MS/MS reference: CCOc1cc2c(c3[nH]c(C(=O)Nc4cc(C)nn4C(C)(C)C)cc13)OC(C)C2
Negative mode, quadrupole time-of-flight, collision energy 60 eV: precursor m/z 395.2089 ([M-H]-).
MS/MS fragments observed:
strong (>30%): 172.040
medium (5-30%): 295.084 122.036 186.056 144.046 168.045 351.146 268.134
